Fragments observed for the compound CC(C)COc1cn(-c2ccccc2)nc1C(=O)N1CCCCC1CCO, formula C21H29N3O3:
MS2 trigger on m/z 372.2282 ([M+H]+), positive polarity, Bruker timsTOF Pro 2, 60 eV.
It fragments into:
mz,intensity,formula
77.0390,17,C6H5+
84.0811,2,C5H10N+
104.0497,31,C7H6N+
106.0654,4,C7H8N+
112.1127,2,C7H14N+
132.0452,10,
173.0723,3,C10H9N2O+
187.0508,100,C10H7N2O2+
CCS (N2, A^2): 195.8
